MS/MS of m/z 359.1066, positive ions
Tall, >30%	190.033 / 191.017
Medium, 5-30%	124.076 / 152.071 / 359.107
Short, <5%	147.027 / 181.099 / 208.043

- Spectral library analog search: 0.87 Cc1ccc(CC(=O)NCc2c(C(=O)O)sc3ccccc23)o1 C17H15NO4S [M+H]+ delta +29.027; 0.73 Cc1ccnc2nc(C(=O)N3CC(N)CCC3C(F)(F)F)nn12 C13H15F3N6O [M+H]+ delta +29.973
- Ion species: [M+H]+
- Calc. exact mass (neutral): 358.0987
- Which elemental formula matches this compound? C18H18N2O4S
- Name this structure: 3-{[2-(3,5-dimethyl-1,2-oxazol-4-yl)propanamido]methyl}-1-benzothiophene-2-carboxylic acid
- Can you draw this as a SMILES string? Cc1noc(C)c1C(C)C(=O)NCc1c(C(=O)O)sc2ccccc12
- Which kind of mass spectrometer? Bruker timsTOF Pro 2
- CE: 20 eV
- Collision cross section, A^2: 179.0
